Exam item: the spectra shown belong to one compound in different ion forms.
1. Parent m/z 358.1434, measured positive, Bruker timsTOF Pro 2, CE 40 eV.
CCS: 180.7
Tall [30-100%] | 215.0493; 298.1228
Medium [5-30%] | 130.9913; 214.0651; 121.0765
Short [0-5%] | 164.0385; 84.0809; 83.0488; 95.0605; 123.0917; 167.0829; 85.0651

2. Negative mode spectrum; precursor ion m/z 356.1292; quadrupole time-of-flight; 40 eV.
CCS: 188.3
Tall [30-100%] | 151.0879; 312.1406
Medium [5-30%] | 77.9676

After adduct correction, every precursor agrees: 357.1361 from 358.1434 as [M+H]+, 357.1365 from 356.1292 as [M-H]-.
What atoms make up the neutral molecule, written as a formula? C15H23N3O5S. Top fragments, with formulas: from the [M-H]- precursor, 312.1406 C14H22N3O3S-; 151.0879 C8H11N2O-. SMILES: c1(S(=O)(=O)N2CCCCC2CC(=O)O)cnn(C2CCOCC2)c1. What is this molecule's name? 2-(1-{[1-(oxan-4-yl)-1H-pyrazol-4-yl]sulfonyl}piperidin-2-yl)acetic acid.
